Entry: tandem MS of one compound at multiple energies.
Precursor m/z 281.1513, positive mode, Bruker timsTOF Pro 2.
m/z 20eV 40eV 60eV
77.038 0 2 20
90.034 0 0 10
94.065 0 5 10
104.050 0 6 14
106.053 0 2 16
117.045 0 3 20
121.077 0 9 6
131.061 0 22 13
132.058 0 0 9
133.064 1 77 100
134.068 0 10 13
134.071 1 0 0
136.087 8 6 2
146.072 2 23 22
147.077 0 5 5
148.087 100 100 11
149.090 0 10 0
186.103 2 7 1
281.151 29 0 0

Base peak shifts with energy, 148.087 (C8H10N3+) first, then 133.064 (C7H7N3+) at the top of the ramp.
1. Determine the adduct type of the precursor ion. [M+H]+
2. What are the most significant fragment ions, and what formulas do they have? 148.087 C8H10N3+, 146.072 C8H8N3+, 133.064 C7H7N3+, 131.061 C8H7N2+, 117.045 C7H5N2+, 106.053 C6H6N2+, 104.050 C7H6N+, 77.038 C6H5+
3. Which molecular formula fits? C15H16N6
4. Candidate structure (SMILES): C(#N)c1c(C)ccnc1N1CCCC1c1ccc(N)nn1
